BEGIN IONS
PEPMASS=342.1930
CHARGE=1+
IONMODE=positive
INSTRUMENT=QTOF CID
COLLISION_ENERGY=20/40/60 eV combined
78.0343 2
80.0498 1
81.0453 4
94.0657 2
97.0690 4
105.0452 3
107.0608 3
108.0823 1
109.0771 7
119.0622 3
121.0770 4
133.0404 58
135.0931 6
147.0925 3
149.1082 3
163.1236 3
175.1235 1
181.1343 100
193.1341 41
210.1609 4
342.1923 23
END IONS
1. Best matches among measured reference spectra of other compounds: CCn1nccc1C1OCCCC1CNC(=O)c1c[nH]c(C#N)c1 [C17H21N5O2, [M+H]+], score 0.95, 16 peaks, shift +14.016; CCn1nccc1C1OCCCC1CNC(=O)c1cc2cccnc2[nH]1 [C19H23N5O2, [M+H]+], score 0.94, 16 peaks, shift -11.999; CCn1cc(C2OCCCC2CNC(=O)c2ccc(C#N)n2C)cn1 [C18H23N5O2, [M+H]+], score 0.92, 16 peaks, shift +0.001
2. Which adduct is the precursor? [M+H]+
3. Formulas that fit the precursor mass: C10H25ClFN9O (+0.8 ppm), C18H23N5O2 (+1.6 ppm), C14H31NO6S (-4.4 ppm), C17H27NO6 (+5.5 ppm), C15H24F5N3 (-9.7 ppm); 32 CHNOPSFCl formulas within 10 ppm
4. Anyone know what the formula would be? C18H23N5O2
5. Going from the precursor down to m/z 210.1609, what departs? C7H4N2O
6. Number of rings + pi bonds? 10
7. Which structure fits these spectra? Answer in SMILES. CCn1nccc1C1OCCCC1CNC(=O)c1cc(C#N)[nH]c1C
8. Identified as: 5-cyano-N-{[(2R,3S)-2-(1-ethyl-1H-pyrazol-5-yl)oxan-3-yl]methyl}-2-methyl-1H-pyrrole-3-carboxamide
